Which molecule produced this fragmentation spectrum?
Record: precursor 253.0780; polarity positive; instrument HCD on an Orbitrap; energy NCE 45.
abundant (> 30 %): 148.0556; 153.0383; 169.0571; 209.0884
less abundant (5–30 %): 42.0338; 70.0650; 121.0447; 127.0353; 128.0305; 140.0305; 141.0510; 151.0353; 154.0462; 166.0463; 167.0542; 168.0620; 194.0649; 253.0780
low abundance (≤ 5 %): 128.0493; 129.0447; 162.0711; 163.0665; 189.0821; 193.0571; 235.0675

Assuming [M+H]+, what neutral mass results? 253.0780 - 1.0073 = 252.0707 Da.
Mass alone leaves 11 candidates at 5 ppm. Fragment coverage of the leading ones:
C12H10F2N2O2 -1.2 ppm, 100%
C7H16N4O2S2 -3.0 ppm, 54%
C13H14FO2P -3.3 ppm, 24%
Evidence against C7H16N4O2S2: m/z 189.0821 is matched only by C11H10FN2+ from C12H10F2N2O2.
Taking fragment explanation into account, C12H10F2N2O2 ranks highest (-1.2 ppm; RDBE 8).
Main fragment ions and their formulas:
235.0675 C12H9F2N2O+, loss of water (H2O)
209.0884 C11H11F2N2+, loss of carbon dioxide (CO2)
194.0649 C10H8F2N2+, loss of C2H3O2
Substructures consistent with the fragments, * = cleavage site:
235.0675 *C(=O)c1c(C)nn(-c2ccc(F)cc2F)c1C
209.0884 *c1c(C)nn(-c2ccc(F)cc2F)c1C
Answer: C12H10F2N2O2, Cc1nn(-c2ccc(F)cc2F)c(C)c1C(=O)O
